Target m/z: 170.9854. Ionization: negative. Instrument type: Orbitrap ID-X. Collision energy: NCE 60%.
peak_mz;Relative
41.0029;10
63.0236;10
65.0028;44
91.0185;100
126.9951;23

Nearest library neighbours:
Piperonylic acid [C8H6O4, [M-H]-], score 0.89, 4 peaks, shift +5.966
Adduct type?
[M-H]-
exact_mass_neutral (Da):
171.9927
Formula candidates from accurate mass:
C7H5ClO3 (-0.3 ppm), C6H5O4P (+0.8 ppm), C5H7ClF2S (+1.0 ppm), C5HFN2O4 (+3.7 ppm)
Predicted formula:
C7H5ClO3
Neutral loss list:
CO2 (carbon dioxide) to 126.9951
What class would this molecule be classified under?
Benzoic acids and derivatives
2D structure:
O=C(O)c1ccc(Cl)cc1O
Proper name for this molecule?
4-Chlorosalicylic acid
